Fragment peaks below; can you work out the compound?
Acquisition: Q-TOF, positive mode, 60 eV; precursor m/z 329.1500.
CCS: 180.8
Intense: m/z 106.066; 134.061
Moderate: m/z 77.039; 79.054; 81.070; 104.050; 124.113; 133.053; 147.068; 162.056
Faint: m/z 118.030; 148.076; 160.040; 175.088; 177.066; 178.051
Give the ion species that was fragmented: [M+H]+
Chemical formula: C18H20N2O4
Elucidated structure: Cc1ccc2oc(C(=O)N3C(C(=O)O)CC4CCCCC43)cc2n1
Proper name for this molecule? 1-{5-methylfuro[3,2-b]pyridine-2-carbonyl}-octahydro-1H-indole-2-carboxylic acid
